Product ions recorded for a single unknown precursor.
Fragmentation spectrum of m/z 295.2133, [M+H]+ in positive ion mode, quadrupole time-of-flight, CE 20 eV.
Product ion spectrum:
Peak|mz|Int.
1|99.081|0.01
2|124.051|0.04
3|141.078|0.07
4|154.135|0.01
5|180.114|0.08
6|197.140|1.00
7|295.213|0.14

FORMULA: C15H26N4O2
SMILES: CCC(C)n1nc(NC(=O)NC2(C)CCOCC2)cc1C
